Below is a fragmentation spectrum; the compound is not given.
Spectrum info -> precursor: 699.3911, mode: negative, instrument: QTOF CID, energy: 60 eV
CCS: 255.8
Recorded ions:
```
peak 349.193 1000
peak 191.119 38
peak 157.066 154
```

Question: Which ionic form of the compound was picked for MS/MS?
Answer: [2M-H]-
Question: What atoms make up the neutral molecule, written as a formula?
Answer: C22H26N2O2
Question: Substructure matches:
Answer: amide; phenol; tertiary amine; benzene ring; piperazine
Question: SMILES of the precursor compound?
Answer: c1ccc(C)c(C2(C(=O)N3CCN(Cc4cccc(O)c4)CC3)CC2)c1
